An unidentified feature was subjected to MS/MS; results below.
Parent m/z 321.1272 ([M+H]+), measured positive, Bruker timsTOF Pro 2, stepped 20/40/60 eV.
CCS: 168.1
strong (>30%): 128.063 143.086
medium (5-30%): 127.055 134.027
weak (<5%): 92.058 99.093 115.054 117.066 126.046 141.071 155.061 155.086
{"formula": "C16H20N2O3S", "smiles": "O=C(CN1CCCS1(=O)=O)NC1C2CCc3ccccc3C21"}
